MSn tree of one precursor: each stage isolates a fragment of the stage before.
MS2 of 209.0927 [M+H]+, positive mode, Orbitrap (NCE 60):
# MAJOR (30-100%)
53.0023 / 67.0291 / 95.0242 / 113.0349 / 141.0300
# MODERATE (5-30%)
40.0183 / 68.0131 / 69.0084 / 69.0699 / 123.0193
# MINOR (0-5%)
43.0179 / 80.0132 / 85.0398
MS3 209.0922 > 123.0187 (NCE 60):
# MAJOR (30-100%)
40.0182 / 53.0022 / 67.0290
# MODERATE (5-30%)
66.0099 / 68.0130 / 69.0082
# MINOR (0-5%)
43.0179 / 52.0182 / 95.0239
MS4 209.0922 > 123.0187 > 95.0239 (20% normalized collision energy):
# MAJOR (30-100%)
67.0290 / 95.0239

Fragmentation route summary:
C10H13N2O3+ -(C5H10O)-> C5H3N2O2+ -(CO)-> C4H3N2O+
Formula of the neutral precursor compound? C10H12N2O3. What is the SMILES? OC(=O)c1ccc(OC2CCCC2)nn1.
